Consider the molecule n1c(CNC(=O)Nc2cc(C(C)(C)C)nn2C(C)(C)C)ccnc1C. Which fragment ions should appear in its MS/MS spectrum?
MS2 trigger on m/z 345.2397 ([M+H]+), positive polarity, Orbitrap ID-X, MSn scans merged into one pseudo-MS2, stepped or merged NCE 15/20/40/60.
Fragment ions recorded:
[166.0974 100] C8H12N3O+
[222.1601 54] C12H20N3O+
[57.0698 42] C4H9+
[124.0867 15] C6H10N3+
[110.0348 10]
[95.0602 7] C5H7N2+
[150.0661 4] C7H8N3O+
[41.0386 4] C3H5+
[136.0505 3] C6H6N3O+
[82.0399 3]
[42.0338 3] C2H4N+
[140.1181 3] C7H14N3+
